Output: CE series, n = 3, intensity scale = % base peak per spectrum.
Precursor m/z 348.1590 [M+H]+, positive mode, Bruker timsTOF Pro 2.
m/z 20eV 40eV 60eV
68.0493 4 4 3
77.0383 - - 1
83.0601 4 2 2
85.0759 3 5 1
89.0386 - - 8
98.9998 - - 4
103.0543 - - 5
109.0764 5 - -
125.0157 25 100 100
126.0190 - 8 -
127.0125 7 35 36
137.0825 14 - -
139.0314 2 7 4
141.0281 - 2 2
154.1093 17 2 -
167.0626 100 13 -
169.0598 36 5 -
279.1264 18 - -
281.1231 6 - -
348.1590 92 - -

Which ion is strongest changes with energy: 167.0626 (C10H12Cl+) at the low end, 125.0157 (C7H6Cl+) at the high end.
MolecularFormula: C17H22ClN5O
Annotation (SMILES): c1cn(C2CN(C(=O)C(C)(C)Cc3cccc(Cl)c3)CC2N)nn1
